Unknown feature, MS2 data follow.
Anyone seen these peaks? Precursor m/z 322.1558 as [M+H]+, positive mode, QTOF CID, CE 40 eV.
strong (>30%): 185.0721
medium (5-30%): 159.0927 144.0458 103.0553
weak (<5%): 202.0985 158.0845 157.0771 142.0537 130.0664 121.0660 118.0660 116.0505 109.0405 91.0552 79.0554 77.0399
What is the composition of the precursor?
C19H20N3O2+
What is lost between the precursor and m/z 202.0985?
C8H8O
List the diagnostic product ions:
77.0399 = phenyl
Formula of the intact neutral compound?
C19H19N3O2
Functional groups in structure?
amide, alcohol, benzene ring, pyrazole
Connectivity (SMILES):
Cc1nn(-c2ccccc2)cc1C(=O)NC(CO)c1ccccc1
Structure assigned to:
N-(2-hydroxy-1-phenylethyl)-3-methyl-1-phenyl-1H-pyrazole-4-carboxamide
